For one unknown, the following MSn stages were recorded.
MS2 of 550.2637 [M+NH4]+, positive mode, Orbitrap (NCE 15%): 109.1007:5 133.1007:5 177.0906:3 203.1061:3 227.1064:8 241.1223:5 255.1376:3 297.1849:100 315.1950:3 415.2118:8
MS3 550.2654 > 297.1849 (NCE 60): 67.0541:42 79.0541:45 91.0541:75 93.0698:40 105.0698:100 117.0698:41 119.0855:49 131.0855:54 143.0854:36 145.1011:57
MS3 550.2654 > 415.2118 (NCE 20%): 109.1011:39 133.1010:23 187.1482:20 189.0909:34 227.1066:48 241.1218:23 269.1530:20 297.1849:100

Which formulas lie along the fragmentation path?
C28H40NO10+ -(C8H15NO8)-> C20H25O2+
C28H40NO10+ -(C4H9NO4)-> C24H31O6+
Write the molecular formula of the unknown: C28H36O10
Resolved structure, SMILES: C=C1CCC2C(C)(COC(=O)CCC(=O)O)C(OC(=O)CCC(=O)O)CCC2(C)C1C=CC1=CCOC1=O
Name: Dehydroandrographolide succinate
